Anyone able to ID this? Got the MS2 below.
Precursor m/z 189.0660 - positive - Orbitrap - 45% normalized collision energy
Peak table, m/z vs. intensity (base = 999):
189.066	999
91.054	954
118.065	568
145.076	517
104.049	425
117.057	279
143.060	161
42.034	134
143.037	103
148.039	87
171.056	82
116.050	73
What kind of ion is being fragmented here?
[M+H]+
What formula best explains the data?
C10H8N2O2
Candidate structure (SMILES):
O=C(O)c1ccc(-n2ccnc2)cc1
Library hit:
4-(1H-Imidazol-1-yl)benzoic acid
